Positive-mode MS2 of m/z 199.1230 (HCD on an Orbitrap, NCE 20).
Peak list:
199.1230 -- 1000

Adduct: [M+H]+
Candidate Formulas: C13H14N2 (+0.1 ppm)
Formula: C13H14N2
